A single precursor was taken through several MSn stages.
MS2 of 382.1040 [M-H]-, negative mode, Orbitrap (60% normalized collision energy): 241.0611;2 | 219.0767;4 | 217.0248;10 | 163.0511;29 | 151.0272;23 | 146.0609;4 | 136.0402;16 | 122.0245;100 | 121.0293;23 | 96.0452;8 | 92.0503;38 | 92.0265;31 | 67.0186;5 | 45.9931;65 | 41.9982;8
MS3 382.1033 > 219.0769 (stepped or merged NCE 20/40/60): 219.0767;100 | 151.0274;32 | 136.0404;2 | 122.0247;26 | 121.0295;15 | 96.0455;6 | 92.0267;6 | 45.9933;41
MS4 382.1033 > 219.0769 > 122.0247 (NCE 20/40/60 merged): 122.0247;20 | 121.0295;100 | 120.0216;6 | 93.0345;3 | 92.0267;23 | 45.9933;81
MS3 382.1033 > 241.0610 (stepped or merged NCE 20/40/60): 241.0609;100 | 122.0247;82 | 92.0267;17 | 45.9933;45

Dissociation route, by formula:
C19H16N3O6- -(C8H5NO3)-> C11H11N2O3- -(C5H7NO)-> C6H4NO2-
C19H16N3O6- -(C6H7NO3)-> C13H9N2O3-
{"formula": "C19H17N3O6", "smiles": "O=C(O)c1ccccc1NC(=O)C1CCCN1C(=O)c1ccc([N+](=O)[O-])cc1"}
